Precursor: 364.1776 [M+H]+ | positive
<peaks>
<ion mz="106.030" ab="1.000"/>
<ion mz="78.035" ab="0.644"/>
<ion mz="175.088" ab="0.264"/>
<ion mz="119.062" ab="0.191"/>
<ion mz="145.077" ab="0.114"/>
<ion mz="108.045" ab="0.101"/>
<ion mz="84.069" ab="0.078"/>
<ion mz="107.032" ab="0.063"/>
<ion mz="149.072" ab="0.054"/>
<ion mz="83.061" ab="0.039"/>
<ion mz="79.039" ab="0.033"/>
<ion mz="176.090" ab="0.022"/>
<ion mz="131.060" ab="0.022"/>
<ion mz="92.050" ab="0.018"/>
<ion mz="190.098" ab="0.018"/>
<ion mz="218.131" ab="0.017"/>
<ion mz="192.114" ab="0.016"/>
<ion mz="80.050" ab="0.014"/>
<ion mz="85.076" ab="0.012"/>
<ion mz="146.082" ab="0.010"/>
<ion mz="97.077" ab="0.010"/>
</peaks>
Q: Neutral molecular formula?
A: C20H21N5O2
Q: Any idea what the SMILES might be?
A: CC(C(=O)N1CCN(C(=O)c2cccnc2)CC1)n1cnc2ccccc21
Q: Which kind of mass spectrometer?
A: Bruker timsTOF Pro 2
Q: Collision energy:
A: 60 eV
Q: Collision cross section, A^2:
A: 181.4
